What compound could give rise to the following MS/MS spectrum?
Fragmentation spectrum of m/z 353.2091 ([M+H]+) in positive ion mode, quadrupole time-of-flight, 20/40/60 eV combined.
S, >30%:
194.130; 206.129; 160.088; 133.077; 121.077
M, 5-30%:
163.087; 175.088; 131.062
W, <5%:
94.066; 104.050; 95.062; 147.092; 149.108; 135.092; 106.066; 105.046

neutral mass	352.2012
precursor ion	C19H25N6O+
fragments	206.129 C11H16N3O+, 194.130 C10H16N3O+, 160.088 C9H10N3+
formula	C19H24N6O
rdbe	11
groups	lactam; aniline nitrogen; nitrile; pyridine; pyrazole
smiles	Cc1cc(C)c(C#N)c(NCC2CCC(=O)N(C)C2c2cnn(C)c2)n1
